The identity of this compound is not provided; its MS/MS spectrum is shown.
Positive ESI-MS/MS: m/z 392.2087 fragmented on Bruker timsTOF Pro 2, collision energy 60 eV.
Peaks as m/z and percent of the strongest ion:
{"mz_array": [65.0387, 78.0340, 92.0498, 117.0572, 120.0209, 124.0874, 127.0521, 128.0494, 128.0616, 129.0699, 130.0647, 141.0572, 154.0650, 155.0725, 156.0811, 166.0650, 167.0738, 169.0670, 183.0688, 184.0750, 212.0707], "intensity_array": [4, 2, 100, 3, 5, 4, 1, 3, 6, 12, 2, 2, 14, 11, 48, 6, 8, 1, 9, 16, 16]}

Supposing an [M+H]+ ion, M works out to 392.2087 - 1.0073 = 391.2014 Da.
formula_candidates=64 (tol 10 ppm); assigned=C22H25N5O2; error=+1.5 ppm; rdbe=13
Fragment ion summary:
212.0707 C13H10NO2+, loss of C9H16N4
184.0750 C12H10NO+, loss of C10H16N4O
167.0738 C12H9N+, loss of C10H17N4O2
156.0811 C11H10N+, loss of C11H16N4O2
155.0725 C11H9N+, loss of C11H17N4O2
154.0650 C11H8N+, loss of C11H18N4O2
92.0498 C6H6N+, loss of C16H20N4O2
Possible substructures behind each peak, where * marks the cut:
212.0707 *C(=O)c1cccc(OCc2cccnc2)c1
184.0750 *c1cccc(OCc2cccnc2)c1
92.0498 *Cc1cccnc1
Confirmed: CCc1nc(C2CCN(C(=O)c3cccc(OCc4cccnc4)c3)CC2)n[nH]1 (C22H25N5O2).
